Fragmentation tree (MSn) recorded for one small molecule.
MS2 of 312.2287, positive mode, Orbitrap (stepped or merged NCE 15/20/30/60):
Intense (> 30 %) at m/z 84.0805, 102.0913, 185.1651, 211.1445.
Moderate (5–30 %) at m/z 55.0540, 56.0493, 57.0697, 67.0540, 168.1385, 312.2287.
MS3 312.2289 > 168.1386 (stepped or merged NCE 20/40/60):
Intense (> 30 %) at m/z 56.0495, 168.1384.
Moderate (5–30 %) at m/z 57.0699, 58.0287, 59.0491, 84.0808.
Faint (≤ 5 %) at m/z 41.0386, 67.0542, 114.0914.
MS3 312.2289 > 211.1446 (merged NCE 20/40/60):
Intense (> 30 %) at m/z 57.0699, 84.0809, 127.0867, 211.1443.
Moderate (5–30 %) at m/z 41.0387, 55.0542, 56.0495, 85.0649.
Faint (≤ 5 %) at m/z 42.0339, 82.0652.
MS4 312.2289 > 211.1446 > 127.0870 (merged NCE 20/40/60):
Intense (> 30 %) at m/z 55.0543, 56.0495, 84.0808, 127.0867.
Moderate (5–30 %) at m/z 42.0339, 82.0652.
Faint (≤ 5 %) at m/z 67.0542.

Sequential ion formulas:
C16H30N3O3+ -(C6H12N2O2)-> C10H18NO+
C16H30N3O3+ -(C5H11NO)-> C11H19N2O2+ -(C5H8O)-> C6H11N2O+
ADDUCT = [M+H]+
FORMULA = C16H29N3O3
SMILES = CC(C)CC(=O)N1CCC(NC(=O)NC2CCOCC2)CC1
NAME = 3-[1-(3-methylbutanoyl)piperidin-4-yl]-1-(oxan-4-yl)urea
